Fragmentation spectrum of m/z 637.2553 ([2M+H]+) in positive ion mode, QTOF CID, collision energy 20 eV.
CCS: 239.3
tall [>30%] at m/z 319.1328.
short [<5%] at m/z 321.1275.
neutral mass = 318.1247
formula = C16H19ClN4O
precursor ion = C32H39Cl2N8O2+
fragments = 319.1328 C16H20ClN4O+
